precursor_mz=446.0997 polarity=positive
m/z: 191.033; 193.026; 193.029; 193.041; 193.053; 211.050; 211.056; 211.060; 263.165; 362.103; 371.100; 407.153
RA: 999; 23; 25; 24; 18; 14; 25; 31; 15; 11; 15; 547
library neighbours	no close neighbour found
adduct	[M+H]+
formula	C21H20FN3O3S2
fragments	191.033 C11H8FS+
smiles	NS(=O)(=O)c1ccc2c(c1)CCN2CC(=O)NC(c1ccc(F)cc1)c1cccs1
instrument	Bruker timsTOF Pro 2
collision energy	20 eV
ccs	289.8
